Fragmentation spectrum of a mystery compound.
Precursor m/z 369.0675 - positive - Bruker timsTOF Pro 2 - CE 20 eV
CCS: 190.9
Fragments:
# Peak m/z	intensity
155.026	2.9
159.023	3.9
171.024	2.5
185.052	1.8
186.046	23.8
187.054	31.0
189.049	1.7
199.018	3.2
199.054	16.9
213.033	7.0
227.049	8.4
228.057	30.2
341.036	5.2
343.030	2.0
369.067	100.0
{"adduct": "[M+H]+", "precursor_ion": "C16H18ClN2O4S+", "formula": "C16H17ClN2O4S", "smiles": "CCOC(=O)c1sc(NC(=O)COc2ccc(Cl)cc2C)nc1C"}
